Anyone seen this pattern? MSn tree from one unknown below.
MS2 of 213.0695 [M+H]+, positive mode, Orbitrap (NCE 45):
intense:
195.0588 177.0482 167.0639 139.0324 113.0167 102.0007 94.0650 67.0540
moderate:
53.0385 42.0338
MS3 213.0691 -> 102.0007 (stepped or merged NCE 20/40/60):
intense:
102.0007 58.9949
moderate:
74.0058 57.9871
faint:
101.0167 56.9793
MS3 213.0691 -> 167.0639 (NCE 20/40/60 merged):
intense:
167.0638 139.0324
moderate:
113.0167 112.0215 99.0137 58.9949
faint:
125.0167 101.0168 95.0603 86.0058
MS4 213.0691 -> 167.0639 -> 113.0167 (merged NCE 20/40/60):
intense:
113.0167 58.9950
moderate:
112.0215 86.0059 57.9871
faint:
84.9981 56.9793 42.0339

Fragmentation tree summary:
C9H13N2O2S+ -(CH2O2)-> C8H11N2S+ -(C4H6)-> C4H5N2S+
What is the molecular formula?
C9H12N2O2S
Give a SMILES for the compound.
O=C(O)C1CCCN(c2nccs2)C1
